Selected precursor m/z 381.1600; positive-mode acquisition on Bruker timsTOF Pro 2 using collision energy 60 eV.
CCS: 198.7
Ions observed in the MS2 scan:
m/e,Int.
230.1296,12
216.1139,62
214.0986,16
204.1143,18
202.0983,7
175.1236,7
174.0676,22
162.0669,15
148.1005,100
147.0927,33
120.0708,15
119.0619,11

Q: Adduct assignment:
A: [M+H]+
Q: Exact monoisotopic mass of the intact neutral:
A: 380.1518
Q: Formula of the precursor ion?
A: C17H25N4O4S+
Q: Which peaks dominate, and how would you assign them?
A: 216.1139 C12H14N3O+, 214.0986 C12H12N3O+, 204.1143 C11H14N3O+, 174.0676 C9H8N3O+, 162.0669 C8H8N3O+, 148.1005 C9H12N2+, 147.0927 C9H11N2+, 120.0708 C4H12N2S+
Q: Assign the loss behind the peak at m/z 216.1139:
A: C5H11NO3S
Q: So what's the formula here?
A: C17H24N4O4S
Q: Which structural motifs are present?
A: amide, aniline nitrogen, sulfonamide, pyridine, morpholine, pyrrolidine
Q: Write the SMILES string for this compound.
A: C1CN(S(=O)(=O)C2CN(C(=O)c3ccc(N4CCCC4)nc3)C2)CCO1
